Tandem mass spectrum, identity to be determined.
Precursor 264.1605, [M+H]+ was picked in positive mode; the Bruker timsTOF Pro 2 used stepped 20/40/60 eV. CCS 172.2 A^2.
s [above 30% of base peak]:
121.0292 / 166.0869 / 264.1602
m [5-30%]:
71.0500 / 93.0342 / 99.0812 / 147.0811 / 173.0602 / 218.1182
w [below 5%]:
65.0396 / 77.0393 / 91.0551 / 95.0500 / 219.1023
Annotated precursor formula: C15H22NO3+. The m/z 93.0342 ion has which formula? C6H5O+. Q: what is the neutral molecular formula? C15H21NO3. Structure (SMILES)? CCNC(=O)c1ccc(OC2CC(OCC)C2)cc1.
